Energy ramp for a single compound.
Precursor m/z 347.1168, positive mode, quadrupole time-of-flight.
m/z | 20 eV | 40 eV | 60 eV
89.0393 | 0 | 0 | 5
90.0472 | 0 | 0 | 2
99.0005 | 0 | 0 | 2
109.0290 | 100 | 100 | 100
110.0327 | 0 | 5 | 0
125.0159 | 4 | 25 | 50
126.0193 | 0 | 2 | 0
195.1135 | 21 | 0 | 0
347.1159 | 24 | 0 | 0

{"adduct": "[M+H]+", "formula": "C18H19ClN2O3", "smiles": "Cc1occc1C(=O)N1CCN(C(=O)Cc2ccccc2Cl)CC1"}
